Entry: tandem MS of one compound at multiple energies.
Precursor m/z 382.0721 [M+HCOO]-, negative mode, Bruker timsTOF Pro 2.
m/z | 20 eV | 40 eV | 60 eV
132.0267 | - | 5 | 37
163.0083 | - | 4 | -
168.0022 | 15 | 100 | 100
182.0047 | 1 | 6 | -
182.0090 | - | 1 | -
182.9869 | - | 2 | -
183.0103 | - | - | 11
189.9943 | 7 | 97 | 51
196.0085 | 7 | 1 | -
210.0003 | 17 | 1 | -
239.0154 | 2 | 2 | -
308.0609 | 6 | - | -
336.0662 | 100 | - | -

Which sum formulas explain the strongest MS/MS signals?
336.0662 C14H12ClFN5O2-
Empirical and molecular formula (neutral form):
C14H13ClFN5O2
Proposed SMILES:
CN1CC(NC(=O)c2cn(-c3cccc(Cl)c3F)nn2)CC1=O
